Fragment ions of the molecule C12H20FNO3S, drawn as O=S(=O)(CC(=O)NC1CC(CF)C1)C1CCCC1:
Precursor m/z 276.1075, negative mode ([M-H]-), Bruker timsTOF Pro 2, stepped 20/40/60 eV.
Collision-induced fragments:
63.9625 22
78.9862 77
144.0830 15
147.0484 60
208.0449 16
276.1082 100
CCS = 165.7
